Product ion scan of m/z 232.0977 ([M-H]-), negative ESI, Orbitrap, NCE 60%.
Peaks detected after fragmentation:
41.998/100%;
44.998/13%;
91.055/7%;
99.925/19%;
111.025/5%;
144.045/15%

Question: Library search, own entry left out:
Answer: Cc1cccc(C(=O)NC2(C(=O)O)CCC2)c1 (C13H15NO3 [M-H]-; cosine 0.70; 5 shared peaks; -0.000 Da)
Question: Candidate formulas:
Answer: C13H15NO3 (-0.9 ppm), C7H16N5O2P (+3.5 ppm), C6H15N7OS (-3.9 ppm); 6 CHNOPSFCl formulas within 5 ppm
Question: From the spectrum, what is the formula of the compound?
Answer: C13H15NO3
Question: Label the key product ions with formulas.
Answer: 144.045 C9H6NO-, 91.055 C7H7-, 44.998 CHO2-, 41.998 CNO-
Question: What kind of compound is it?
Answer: Organic acids and derivatives / Carboxylic acids and derivatives
Question: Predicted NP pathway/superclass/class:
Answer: Alkaloids / Pseudoalkaloids
Question: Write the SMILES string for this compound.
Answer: c1cccc2c1C(=O)N(C(C(=O)O)C(C)C)C2
Question: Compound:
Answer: (2R)-3-methyl-2-(1-oxo-2,3-dihydro-1H-isoindol-2-yl)butanoic acid
Question: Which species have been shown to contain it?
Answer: Hericium erinaceus
